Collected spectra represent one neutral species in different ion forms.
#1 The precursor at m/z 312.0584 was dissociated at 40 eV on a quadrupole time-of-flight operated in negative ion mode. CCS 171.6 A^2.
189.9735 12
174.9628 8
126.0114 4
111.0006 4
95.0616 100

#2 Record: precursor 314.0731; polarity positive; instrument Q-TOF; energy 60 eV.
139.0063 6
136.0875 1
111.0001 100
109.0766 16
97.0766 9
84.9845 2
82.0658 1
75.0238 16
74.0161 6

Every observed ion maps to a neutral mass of 313.0657 from 312.0584 as [M-H]-; 313.0658 from 314.0731 as [M+H]+.
{"formula": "C13H16ClN3O2S", "fragments": "from the [M-H]- precursor, 189.9735 C6H5ClNO2S-, 174.9628 C6H4ClO2S-, 111.0006 C6H4Cl-, 95.0616 C5H7N2-", "smiles": "Cc1cc(C)n(CCNS(=O)(=O)c2ccc(Cl)cc2)n1"}
